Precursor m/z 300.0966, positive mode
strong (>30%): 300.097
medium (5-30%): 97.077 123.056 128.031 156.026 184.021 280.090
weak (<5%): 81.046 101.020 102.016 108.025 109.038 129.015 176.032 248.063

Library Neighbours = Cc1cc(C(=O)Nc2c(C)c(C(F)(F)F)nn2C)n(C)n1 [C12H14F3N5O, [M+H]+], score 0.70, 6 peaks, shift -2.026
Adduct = [M+H]+
Formula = C13H12F3N3O2
Fragments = 280.090 C13H12F2N3O2+; 156.026 C7H4F2NO+; 128.031 C6H4F2N+; 123.056 C6H7N2O+; 97.077 C5H9N2+
Smiles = Cc1cc(C(=O)Nc2ccc(O)c(C(F)(F)F)c2)n(C)n1
Instrument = Bruker timsTOF Pro 2
Collision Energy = 20/40/60 eV combined
Ccs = 170.6
